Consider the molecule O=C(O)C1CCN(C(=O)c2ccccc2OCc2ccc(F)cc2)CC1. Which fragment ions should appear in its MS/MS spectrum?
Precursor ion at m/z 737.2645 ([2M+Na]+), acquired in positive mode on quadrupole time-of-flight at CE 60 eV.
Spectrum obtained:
peak	Peak m/z	Relative (%)	label
1	380.1273	100	C20H20FNNaO4+
2	150.0523	12	C6H9NNaO2+
3	254.0792	6	C13H13NNaO3+
4	226.0854	4
